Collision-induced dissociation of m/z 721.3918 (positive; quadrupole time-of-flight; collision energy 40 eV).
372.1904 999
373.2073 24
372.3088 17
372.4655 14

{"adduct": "[2M+Na]+", "formula": "C18H27N3O4", "rdbe": "7"}
